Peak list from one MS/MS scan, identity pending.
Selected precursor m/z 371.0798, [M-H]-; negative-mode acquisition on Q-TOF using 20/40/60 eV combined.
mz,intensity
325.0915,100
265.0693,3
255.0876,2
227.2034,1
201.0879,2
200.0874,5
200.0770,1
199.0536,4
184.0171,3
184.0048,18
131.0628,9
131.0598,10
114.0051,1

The [M-H]- assignment implies a neutral mass of 371.0798 + 1.0073 = 372.0871 Da.
For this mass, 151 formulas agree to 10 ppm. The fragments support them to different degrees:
C16H19F2N2O2PS -0.6 ppm, 99%
C15H15F3N4O2S +0.8 ppm, 99%
C13H12N10O2S +1.4 ppm, 99%
C10H13FN10O3S -1.6 ppm, 97%
C12H16F4N4O3S -2.3 ppm, 97%
C15H15F3N4O2S and C13H12N10O2S tie on the fragments. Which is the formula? C15H15F3N4O2S (+0.8 ppm, RDBE 9).
The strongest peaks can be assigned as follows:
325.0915 C14H12F3N4O2-, loss of CH2S
184.0048 C5H5F3NOS-, loss of C10H9N3O
131.0598 C8H7N2-, loss of C7H7F3N2O2S
Fragment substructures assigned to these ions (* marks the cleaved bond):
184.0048 *SCC(*)C(=O)NCC(F)(F)F
131.0598 *c1cn2ccc(C)cc2n1
Pretty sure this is 3-{7-methylimidazo[1,2-a]pyridine-2-carbonyl}-N-(2,2,2-trifluoroethyl)-1,3-thiazolidine-4-carboxamide, C15H15F3N4O2S, SMILES Cc1ccn2cc(C(=O)N3CSCC3C(=O)NCC(F)(F)F)nc2c1.
